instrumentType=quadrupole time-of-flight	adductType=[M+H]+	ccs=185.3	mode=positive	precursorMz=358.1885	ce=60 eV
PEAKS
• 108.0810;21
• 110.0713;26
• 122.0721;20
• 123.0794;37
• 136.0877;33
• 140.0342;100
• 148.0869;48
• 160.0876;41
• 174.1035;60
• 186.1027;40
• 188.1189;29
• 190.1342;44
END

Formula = C18H23N5O3
Smiles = COCc1nc(C(=O)N2CC(c3nc(C4CC4)n[nH]3)C(C3CC3)C2)co1
